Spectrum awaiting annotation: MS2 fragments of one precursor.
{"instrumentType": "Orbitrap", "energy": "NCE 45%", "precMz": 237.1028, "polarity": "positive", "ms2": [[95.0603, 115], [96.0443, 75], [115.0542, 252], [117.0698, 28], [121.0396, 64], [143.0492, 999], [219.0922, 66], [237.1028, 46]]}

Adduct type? [M+H]+. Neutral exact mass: 236.0950. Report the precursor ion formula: C15H13N2O+. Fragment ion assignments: 219.0922 C15H11N2+; 143.0492 C10H7O+; 121.0396 C6H5N2O+; 115.0542 C9H7+; 95.0603 C5H7N2+. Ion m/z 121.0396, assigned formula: C6H5N2O+. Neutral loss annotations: H2O (water) to 219.0922. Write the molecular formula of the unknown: C15H12N2O. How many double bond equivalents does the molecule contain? 11. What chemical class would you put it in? Organoheterocyclic compounds > Imidazopyridines > Imidazopyridinones. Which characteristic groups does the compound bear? benzene ring. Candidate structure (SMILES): O=C1N=C2C=CC=CN2C12Cc1ccccc1C2.
